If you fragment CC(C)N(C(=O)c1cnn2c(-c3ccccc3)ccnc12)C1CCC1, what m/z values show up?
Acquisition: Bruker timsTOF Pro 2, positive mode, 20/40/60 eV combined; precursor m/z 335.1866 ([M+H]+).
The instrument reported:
115.055 <3>, 128.050 <2>, 140.050 <9>, 167.061 <5>, 194.072 <8>, 222.067 <100>, 335.187 <3>
Ion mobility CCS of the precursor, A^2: 183.2
